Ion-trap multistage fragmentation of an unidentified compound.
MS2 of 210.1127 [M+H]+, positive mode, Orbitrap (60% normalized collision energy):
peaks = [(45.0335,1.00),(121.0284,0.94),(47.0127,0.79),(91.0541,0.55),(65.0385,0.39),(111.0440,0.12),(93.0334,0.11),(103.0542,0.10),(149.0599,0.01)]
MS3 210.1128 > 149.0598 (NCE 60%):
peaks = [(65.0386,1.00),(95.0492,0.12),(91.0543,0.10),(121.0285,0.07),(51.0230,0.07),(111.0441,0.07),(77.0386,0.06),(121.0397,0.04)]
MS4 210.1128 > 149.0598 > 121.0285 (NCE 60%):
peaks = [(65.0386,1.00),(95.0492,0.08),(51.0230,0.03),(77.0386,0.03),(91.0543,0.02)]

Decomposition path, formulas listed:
C11H16NO3+ -(C2H7NO)-> C9H9O2+ -(C2H4)-> C7H5O2+
- What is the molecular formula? C11H15NO3
- Record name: Etosalamide
- Structure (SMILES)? CCOCCOc1ccccc1C(N)=O
